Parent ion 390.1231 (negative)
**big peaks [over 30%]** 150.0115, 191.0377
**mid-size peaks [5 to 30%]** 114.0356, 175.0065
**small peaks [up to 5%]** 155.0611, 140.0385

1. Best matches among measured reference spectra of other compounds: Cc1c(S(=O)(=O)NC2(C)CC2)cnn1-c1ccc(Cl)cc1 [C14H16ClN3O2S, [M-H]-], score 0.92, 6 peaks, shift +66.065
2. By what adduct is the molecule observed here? [M-H]-
3. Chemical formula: C19H22ClN3O4
4. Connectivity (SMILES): Cc1nn(-c2ccc(Cl)cc2)cc1C(=O)N(CCC(=O)O)C1CCOCC1
5. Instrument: Bruker timsTOF Pro 2
6. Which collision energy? 60 eV
7. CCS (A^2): 198.4
